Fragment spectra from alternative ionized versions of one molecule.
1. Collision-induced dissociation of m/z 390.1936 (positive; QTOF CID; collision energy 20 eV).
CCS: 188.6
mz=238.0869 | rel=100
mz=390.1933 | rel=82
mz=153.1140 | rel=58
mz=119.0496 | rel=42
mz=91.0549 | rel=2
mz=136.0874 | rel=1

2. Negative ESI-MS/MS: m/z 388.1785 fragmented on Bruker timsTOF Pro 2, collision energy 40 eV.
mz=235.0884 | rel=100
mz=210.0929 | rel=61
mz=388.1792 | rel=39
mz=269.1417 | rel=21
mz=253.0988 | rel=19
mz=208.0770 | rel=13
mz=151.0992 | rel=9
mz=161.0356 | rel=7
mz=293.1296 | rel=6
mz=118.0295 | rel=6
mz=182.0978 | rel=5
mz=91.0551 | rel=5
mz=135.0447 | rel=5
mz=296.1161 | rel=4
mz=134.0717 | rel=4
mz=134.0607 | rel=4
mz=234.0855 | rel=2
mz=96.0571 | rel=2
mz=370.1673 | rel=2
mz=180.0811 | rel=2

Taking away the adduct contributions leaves 389.1863 from 390.1936 as [M+H]+; 389.1858 from 388.1785 as [M-H]-.
{"formula": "C22H23N5O2", "fragments": "from the [M-H]- precursor, 253.0988 C15H13N2O2-, 235.0884 C15H11N2O-, 210.0929 C14H12NO-, 208.0770 C14H10NO-, 151.0992 C7H11N4-", "smiles": "Cc1cccc(C(=O)Nc2ccccc2C(=O)NC2CCc3nc(C)nn3C2)c1"}
